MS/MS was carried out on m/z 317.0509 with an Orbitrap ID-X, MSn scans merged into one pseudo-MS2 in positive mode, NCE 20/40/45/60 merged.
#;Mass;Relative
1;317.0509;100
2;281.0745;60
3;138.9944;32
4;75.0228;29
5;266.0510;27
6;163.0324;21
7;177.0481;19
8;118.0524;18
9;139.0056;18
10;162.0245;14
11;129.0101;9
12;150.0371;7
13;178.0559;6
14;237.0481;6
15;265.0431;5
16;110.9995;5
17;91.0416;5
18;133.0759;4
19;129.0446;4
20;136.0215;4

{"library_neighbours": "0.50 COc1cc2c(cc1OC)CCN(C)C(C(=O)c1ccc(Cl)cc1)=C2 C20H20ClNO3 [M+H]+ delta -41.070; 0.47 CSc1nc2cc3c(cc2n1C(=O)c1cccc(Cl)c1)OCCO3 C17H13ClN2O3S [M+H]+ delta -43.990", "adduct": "[M+H]+", "formula": "C16H13ClN2OS", "fragments": "281.0745 C16H13N2OS+; 138.9944 C7H4ClO+; 75.0228 C6H3+", "name": "(3-amino-4,6-dimethylthieno[2,3-b]pyridin-2-yl)(3-chlorophenyl)methanone", "smiles": "Cc1cc(C)c2c(N)c(C(=O)c3cccc(Cl)c3)sc2n1"}
